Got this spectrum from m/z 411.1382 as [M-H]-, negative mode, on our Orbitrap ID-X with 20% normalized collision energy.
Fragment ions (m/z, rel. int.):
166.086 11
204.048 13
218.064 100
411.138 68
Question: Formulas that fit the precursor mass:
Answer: C22H24N2O4S (-0.5 ppm), C12H28ClF3N6S2 (-0.7 ppm), C24H25ClO4 (+3.3 ppm), C19H25FN2O5S (-3.3 ppm), C14H23ClF2N6O4 (+4.2 ppm); 95 CHNOPSFCl formulas within 5 ppm
Question: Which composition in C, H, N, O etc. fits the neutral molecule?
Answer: C22H24N2O4S
Question: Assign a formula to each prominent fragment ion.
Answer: 218.064 C12H12NOS-
Question: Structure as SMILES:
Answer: CCOC(=O)c1c(C)[nH]c(C(=O)CSc2cc(C)c3ccc(OC)cc3n2)c1C
Question: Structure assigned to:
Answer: ethyl 5-{[(7-methoxy-4-methyl-2-quinolinyl)sulfanyl]acetyl}-2,4-dimethyl-1H-pyrrole-3-carboxylate
